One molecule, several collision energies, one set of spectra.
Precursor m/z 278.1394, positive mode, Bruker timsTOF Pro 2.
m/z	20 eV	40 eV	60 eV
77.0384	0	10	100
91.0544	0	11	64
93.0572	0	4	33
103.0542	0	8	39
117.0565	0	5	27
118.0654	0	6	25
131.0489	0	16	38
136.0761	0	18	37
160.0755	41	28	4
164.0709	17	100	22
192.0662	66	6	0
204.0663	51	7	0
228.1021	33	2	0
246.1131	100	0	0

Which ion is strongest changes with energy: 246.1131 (C14H16NO3+) at the low end, 77.0384 (C6H5+) at the high end.
{"adduct": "[M+H]+", "formula": "C15H19NO4", "smiles": "COC(C(=O)Nc1cc(C(=O)O)c(C)cc1C)C1CC1", "name": "5-(2-cyclopropyl-2-methoxyacetamido)-2,4-dimethylbenzoic acid"}
